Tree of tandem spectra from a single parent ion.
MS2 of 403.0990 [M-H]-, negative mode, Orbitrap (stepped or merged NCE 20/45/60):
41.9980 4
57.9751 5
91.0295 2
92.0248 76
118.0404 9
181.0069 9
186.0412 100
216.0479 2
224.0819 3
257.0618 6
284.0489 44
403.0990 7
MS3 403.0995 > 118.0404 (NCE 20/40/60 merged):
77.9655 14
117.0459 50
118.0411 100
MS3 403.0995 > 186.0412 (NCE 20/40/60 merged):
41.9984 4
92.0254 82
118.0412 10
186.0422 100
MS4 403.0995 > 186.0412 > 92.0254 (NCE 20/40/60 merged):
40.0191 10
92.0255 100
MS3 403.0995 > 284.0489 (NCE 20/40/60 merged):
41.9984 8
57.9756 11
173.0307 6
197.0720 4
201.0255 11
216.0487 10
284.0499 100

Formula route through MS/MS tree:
C20H15N6O2S- -(C14H11N3O2S)-> C6H4N3-
C20H15N6O2S- -(C6H5N3)-> C14H10N3O2S-
Question: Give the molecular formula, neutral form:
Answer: C20H16N6O2S
Question: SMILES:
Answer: Cc1sc(NC(=O)c2nccn3ccnc23)nc1-c1ccc2c(c1)CCC(=O)N2
